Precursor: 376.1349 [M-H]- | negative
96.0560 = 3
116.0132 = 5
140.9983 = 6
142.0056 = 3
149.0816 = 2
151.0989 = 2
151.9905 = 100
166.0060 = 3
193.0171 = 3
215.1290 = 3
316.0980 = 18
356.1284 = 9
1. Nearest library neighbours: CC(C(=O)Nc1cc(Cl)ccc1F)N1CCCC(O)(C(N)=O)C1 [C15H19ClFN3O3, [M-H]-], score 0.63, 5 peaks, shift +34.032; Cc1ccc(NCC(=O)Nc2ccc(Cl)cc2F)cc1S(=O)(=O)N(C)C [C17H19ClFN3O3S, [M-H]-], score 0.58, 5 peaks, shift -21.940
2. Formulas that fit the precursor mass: C18H21ClFN5O (+0.8 ppm), C15H21F6NO3 (-1.0 ppm), C13H27ClF2N3O3P (-6.6 ppm); 100 CHNOPSFCl formulas within 10 ppm
3. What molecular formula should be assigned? C18H21ClFN5O
4. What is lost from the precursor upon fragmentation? FH (hydrogen fluoride) to 356.1284
5. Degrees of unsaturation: 10
6. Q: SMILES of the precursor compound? O=C(CN1CCCC(c2nncn2C2CC2)C1)Nc1cc(Cl)ccc1F
7. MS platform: Bruker timsTOF Pro 2
8. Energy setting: 40 eV
9. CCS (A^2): 185.9
